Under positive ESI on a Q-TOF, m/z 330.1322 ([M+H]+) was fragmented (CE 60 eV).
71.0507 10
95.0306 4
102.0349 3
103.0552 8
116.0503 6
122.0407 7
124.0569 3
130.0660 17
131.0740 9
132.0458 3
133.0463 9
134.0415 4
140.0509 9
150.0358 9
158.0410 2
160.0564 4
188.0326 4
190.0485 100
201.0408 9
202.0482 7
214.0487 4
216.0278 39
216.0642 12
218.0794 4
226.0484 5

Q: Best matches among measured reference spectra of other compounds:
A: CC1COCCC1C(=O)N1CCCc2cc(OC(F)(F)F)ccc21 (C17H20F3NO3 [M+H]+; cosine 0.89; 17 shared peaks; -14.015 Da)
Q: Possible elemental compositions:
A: C19H20FNOS (-0.1 ppm), C16H18F3NO3 (+3.2 ppm), C9H21FN5O5P (-4.6 ppm); 48 CHNOPSFCl formulas within 10 ppm
Q: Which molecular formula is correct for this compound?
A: C16H18F3NO3
Q: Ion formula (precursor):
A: C16H19F3NO3+
Q: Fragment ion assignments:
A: 226.0484 C11H7F3NO+; 218.0794 C10H11F3NO+; 216.0642 C10H9F3NO+; 216.0278 C9H5F3NO2+; 202.0482 C9H7F3NO+; 190.0485 C8H7F3NO+; 188.0326 C8H5F3NO+; 71.0507 C4H7O+
Q: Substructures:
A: amide; benzene ring; trifluoromethyl
Q: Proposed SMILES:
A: O=C(CC1CCCO1)N1CCCc2cc(OC(F)(F)F)ccc21
